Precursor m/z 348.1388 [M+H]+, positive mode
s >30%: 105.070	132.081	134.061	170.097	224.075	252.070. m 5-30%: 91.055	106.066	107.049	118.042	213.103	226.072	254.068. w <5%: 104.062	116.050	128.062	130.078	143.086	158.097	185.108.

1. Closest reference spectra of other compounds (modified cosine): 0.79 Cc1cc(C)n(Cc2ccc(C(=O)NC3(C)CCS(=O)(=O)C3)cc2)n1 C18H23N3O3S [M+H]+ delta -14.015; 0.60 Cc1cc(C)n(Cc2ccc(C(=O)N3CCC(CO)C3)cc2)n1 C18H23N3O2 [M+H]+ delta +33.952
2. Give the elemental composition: C17H21N3O3S
3. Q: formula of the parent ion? C17H22N3O3S+
4. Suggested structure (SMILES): Cc1cc(C)n(Cc2ccc(C(=O)NC3CCS(=O)(=O)C3)cc2)n1
5. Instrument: Bruker timsTOF Pro 2
6. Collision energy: 40 eV
7. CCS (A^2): 188.3
